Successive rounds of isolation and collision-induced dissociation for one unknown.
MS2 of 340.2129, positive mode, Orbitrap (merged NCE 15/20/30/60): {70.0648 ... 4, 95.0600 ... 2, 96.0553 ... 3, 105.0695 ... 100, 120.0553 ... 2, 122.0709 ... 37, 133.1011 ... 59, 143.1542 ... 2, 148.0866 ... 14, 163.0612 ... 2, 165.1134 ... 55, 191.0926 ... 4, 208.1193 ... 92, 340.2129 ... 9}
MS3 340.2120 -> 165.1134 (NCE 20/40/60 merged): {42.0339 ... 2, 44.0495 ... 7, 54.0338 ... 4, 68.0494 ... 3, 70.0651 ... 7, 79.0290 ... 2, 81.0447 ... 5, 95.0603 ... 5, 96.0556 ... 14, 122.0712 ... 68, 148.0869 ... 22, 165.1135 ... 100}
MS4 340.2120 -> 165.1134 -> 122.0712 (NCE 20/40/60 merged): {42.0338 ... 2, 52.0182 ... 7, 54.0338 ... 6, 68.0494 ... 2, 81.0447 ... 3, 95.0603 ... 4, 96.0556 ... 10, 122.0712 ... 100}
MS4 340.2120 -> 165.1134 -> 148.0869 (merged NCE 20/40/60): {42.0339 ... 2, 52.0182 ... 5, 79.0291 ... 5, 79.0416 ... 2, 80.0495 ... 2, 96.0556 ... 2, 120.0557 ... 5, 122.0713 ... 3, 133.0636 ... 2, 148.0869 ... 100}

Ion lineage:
C19H26N5O+ -(C11H13NO)-> C8H13N4+ -(C2H5N)-> C6H8N3+
C19H26N5O+ -(C11H13NO)-> C8H13N4+ -(H3N)-> C8H10N3+
1. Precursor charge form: [M+H]+
2. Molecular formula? C19H25N5O
3. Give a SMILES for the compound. CCC(NC(=O)N1CCN(c2cccnn2)CC1)c1ccc(C)cc1
